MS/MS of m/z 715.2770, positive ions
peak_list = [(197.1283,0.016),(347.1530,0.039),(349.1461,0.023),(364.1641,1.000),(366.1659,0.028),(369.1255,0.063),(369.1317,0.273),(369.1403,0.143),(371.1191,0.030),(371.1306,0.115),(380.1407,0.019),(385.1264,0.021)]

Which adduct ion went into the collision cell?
[2M+Na]+
What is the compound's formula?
C19H23ClN2O2
Molecular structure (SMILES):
c12cc(Cl)ccc1C(NC(=O)C1CCN(C(=O)C3CC3)CC1)CC2
Which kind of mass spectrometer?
Bruker timsTOF Pro 2
Energy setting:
40 eV
CCS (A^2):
259.3
